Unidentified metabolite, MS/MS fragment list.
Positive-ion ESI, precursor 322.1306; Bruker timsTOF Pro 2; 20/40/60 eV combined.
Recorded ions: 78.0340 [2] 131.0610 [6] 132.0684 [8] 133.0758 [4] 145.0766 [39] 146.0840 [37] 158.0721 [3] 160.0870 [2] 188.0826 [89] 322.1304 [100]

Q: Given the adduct [M+H]+, what is the neutral mass? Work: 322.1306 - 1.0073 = 321.1233 Da.
Elemental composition C17H15N5O2 (+2.3 ppm, RDBE 13), picked from 46 formulas within 10 ppm.
Subformula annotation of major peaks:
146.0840 C9H10N2+, loss of C8H6N3O2
145.0766 C9H9N2+, loss of C8H7N3O2
133.0758 C8H9N2+, loss of C9H7N3O2
132.0684 C8H8N2+, loss of C9H8N3O2
131.0610 C8H7N2+, loss of C9H9N3O2
Record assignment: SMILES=Cc1nc2ccccn2c1Cn1c(=O)c(C#N)cn(C2CC2)c1=O; formula=C17H15N5O2
